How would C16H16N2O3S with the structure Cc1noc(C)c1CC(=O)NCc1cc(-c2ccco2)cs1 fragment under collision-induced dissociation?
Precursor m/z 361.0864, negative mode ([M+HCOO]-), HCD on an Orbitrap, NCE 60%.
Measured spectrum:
|Product m/z|Abundance|assignment|
|-----|-----|-----|
|44.9977|100||
|69.0341|14|C4H5O-|
|110.0607|3|C6H8NO-|
|149.0060|25|C8H5OS-|
